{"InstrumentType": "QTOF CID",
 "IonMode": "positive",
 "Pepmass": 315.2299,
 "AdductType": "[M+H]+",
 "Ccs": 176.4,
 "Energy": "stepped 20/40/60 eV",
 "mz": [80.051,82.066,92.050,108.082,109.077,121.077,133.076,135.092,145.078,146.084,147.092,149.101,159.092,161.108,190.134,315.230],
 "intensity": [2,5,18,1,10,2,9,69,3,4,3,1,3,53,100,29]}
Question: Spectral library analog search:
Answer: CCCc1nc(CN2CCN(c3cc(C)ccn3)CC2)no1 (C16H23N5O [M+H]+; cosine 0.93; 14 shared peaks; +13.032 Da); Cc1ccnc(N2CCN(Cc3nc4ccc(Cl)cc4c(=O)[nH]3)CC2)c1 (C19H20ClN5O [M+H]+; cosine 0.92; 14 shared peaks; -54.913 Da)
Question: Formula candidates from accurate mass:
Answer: C14H27FN6O (-1.3 ppm), C17H26N6 (+2.3 ppm), C11H28F2N6O2 (-5.0 ppm), C14H30N6S (-8.4 ppm); 10 CHNOPSFCl formulas within 10 ppm
Question: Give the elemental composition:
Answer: C17H26N6
Question: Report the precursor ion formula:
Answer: C17H27N6+
Question: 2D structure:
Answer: CCCn1c(C)nnc1CN1CCN(c2cc(C)ccn2)CC1
